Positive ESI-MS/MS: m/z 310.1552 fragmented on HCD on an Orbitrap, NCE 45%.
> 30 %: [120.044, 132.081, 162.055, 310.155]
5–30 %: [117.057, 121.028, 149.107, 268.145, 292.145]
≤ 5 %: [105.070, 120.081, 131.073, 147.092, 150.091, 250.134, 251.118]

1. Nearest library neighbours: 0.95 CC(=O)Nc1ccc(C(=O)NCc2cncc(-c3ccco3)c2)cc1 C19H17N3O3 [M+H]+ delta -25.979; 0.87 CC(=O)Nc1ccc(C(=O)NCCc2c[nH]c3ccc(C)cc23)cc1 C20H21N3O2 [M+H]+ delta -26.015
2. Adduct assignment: [M+H]+
3. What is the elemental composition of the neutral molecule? C18H19N3O2
4. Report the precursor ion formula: C18H20N3O2+
5. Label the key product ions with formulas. 292.145 C18H18N3O+; 162.055 C9H8NO2+; 149.107 C9H13N2+; 132.081 C9H10N+; 120.044 C7H6NO+
6. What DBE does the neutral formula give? 11
7. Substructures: amide, benzene ring, pyridine
8. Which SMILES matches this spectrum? CC(=O)Nc1ccc(C(=O)NCc2ccc(C3CC3)nc2)cc1
